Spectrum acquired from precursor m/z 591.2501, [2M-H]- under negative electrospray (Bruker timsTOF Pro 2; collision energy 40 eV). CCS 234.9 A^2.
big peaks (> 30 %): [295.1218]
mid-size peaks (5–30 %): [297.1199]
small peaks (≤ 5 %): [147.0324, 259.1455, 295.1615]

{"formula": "C15H21ClN2O2", "groups": "amide; phenol; tertiary amine; benzene ring; aryl chloride", "smiles": "O=C(NCCN1CCCCCC1)c1cc(O)ccc1Cl"}
